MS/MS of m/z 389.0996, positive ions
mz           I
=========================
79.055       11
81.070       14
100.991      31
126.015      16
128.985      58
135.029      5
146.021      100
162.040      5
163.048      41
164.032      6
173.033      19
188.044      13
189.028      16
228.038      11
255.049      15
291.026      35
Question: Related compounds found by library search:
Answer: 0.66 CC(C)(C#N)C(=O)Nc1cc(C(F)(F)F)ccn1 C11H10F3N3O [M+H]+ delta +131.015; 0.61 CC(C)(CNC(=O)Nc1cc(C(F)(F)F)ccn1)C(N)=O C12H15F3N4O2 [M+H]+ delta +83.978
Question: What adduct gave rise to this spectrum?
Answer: [M+H]+
Question: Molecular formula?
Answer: C16H16ClF3N4O2
Question: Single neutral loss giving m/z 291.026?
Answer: C6H10O
Question: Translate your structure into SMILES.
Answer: O=c1c(Cl)c(NC2CCC(O)CC2)cnn1-c1ccc(C(F)(F)F)cn1
Question: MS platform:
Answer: Bruker timsTOF Pro 2
Question: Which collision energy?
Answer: 60 eV
Question: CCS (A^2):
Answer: 187.9
